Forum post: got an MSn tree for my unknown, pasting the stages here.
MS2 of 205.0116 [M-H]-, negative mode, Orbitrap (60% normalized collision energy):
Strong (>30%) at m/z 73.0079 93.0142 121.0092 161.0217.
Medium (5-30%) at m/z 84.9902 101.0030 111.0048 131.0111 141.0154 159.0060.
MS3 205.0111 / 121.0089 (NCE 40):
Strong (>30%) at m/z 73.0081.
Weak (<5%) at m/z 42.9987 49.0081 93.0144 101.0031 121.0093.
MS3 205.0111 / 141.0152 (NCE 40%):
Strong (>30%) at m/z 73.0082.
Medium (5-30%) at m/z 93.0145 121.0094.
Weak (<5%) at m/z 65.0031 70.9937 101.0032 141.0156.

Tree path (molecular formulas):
C8H4F3O3-, minus CH2F2O2 gives C7H2FO-
C8H4F3O3-, minus CHFO2 gives C7H3F2O-
Proposed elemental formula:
C8H5F3O3
Connectivity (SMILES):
O=C(O)c1cc(O)cc(C(F)(F)F)c1
